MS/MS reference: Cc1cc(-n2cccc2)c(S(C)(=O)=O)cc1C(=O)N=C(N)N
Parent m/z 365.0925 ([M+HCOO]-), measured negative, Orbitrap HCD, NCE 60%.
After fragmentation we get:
41.0141|0.02 "CHN2-"
41.9981|1.00 "CNO-"
44.9978|0.06
63.9619|0.03 "O2S-"
78.9854|0.13 "CH3O2S-"
171.0684|0.04
